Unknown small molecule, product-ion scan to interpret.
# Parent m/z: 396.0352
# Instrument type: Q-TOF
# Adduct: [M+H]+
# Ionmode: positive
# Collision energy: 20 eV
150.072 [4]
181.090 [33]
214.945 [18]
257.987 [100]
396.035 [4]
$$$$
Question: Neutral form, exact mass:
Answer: 395.0273
Question: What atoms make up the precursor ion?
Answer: C15H14F4NO3S2+
Question: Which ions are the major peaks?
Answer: 214.945 C5H2F3O2S2+
Question: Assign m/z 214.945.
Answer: C5H2F3O2S2+
Question: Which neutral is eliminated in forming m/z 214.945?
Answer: C10H12FNO
Question: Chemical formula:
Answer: C15H13F4NO3S2
Question: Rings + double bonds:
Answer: 8
Question: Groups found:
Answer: sulfonamide; benzene ring; morpholine; thiophene; trifluoromethyl; aryl fluoride
Question: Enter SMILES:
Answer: O=S(=O)(c1ccc(C(F)(F)F)s1)N1CCOCC1c1cccc(F)c1
